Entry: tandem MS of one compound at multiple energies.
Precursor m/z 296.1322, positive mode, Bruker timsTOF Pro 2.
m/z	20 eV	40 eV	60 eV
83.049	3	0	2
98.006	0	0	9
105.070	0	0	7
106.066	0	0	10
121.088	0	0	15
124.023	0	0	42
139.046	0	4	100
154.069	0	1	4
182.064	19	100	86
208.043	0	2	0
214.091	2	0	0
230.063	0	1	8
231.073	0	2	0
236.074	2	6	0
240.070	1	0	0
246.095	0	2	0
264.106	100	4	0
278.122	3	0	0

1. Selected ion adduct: [M+H]+
2. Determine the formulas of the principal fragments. 264.106 C14H18NO2S+; 182.064 C9H12NOS+
3. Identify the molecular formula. C15H21NO3S
4. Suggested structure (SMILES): COC(=O)c1cc(C(C)(C)C)sc1NC(=O)C1CCC1
